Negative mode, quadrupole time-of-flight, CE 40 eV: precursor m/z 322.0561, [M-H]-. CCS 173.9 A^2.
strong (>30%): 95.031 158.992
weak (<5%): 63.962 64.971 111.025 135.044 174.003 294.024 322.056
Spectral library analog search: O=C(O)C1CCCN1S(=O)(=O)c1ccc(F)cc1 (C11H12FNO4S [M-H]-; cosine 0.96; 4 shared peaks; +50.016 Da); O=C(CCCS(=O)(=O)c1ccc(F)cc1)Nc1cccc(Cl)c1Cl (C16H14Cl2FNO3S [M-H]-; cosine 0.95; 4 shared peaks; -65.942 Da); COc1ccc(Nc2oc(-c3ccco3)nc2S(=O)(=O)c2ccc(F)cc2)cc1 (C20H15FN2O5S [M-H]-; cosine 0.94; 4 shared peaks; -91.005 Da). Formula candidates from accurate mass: C15H14FNO4S (+1.9 ppm), C13H16F3NOS2 (+2.6 ppm), C13H14ClN5OS (+8.1 ppm); 76 CHNOPSFCl formulas within 10 ppm. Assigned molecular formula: C15H14FNO4S. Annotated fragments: 158.992 C6H4FO2S-; 95.031 C6H4F-. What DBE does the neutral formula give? 9. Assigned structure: O=S(=O)(NCc1ccc2c(c1)OCCO2)c1ccc(F)cc1.
